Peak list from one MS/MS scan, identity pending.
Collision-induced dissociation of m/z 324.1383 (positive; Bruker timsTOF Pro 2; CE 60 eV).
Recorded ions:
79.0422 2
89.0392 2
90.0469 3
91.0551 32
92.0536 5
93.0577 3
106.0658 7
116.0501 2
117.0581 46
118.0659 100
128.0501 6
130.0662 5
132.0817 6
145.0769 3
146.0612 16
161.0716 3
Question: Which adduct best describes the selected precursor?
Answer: [M+H]+
Question: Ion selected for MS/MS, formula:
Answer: C15H22N3O3S+
Question: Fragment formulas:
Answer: 146.0612 C9H8NO+; 118.0659 C8H8N+; 117.0581 C8H7N+; 106.0658 C7H8N+; 91.0551 C7H7+
Question: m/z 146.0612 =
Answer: C9H8NO+
Question: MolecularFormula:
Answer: C15H21N3O3S
Question: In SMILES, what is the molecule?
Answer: O=C(NCCS(=O)(=O)N1CCCC1)C1CC1c1cccnc1
Question: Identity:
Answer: rac-(1R,2R)-2-(pyridin-3-yl)-N-[2-(pyrrolidine-1-sulfonyl)ethyl]cyclopropane-1-carboxamide
